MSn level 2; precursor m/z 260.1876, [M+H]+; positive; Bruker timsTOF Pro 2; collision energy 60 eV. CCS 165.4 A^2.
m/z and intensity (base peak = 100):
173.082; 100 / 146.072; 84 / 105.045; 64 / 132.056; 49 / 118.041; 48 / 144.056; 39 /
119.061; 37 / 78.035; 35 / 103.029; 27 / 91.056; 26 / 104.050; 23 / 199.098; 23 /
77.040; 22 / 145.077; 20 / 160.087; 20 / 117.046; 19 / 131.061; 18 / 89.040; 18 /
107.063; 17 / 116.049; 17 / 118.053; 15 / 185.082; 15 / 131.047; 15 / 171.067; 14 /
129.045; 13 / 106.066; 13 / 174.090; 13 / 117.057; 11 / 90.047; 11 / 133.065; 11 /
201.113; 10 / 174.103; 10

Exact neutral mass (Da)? 259.1797. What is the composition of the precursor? C14H22N5+. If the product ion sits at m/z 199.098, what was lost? C3H11N. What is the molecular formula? C14H21N5. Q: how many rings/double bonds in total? 7. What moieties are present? tertiary amine; aniline nitrogen; nitrile. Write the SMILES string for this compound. CCc1nnc(N2CC(N(C)C)C2)c(C#N)c1CC.
